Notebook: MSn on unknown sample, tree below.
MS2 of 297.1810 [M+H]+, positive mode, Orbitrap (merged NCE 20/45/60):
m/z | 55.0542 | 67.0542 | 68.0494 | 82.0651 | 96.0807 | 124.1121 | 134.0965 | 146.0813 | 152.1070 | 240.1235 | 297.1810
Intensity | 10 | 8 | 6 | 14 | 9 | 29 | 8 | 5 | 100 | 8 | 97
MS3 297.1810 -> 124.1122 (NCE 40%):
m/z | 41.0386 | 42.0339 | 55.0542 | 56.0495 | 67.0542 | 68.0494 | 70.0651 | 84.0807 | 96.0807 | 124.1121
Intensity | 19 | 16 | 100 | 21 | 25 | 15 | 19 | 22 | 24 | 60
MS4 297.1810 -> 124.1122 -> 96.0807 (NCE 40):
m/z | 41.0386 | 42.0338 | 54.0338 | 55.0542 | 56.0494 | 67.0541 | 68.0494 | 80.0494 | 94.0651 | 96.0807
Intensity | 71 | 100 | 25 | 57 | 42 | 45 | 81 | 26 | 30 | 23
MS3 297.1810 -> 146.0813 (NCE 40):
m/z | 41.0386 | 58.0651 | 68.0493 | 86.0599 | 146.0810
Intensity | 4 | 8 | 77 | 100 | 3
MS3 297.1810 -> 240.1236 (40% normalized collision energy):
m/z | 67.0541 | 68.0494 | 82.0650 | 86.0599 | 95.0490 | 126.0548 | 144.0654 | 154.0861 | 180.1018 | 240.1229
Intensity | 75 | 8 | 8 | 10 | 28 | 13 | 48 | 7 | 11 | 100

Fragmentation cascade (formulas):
C15H25N2O4+ -(C7H11NO4)-> C8H14N+ -(C2H4)-> C6H10N+
C15H25N2O4+ -(C9H13NO)-> C6H12NO3+
C15H25N2O4+ -(C3H7N)-> C12H18NO4+
formula: C15H24N2O4
smiles: COC(=O)C1CC(O)CN1C(=O)C1CCN(C2CC2)CC1
